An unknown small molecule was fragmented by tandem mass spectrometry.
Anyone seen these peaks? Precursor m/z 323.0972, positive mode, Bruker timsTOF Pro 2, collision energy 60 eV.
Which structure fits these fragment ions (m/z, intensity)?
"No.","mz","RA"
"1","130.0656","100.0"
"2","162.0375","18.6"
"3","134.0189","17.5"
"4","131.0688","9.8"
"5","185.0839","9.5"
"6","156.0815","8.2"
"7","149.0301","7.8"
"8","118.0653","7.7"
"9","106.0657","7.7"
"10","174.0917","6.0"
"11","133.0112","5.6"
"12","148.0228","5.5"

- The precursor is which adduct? [M+H]+
- Which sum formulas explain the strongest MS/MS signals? 162.0375 C9H8NS+, 130.0656 C9H8N+, 118.0653 C8H8N+, 106.0657 C7H8N+
- The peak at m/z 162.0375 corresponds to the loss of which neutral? C8H7N3O
- Formula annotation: C17H14N4OS
- Hydrogen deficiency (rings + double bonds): 13
- Which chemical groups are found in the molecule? lactam, benzene ring, thiazole
- Write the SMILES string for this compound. O=C1CCCN1c1ccc(-c2csc(-c3cnccn3)n2)cc1
